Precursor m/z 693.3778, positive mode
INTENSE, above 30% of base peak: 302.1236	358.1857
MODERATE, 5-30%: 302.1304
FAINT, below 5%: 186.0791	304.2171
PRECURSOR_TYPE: [2M+Na]+
Neutral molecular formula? C16H25N5O3
Note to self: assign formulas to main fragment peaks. 358.1857 C16H25N5NaO3+, 302.1236 C14H16N5O3+
What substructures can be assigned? amide; lactam
Give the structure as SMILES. CC(C)(C)n1cnc(C(=O)NC2CCC(=O)NC2C2CCCO2)n1
Which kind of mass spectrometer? Bruker timsTOF Pro 2
Which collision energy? 60 eV
CCS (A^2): 265.5
